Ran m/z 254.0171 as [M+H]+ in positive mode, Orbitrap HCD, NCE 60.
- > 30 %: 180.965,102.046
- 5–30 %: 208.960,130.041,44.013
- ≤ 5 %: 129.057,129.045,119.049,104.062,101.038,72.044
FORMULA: C11H12BrNO
SMILES: C(=CC(=O)NCC)c1cccc(Br)c1
NAME: Cinromide
